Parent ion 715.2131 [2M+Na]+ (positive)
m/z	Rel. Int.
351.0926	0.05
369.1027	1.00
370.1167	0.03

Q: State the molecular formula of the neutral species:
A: C18H16F2N2O3
Q: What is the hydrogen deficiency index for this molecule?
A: 11
Q: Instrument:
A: Bruker timsTOF Pro 2
Q: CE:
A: stepped 20/40/60 eV
Q: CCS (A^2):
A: 258.3
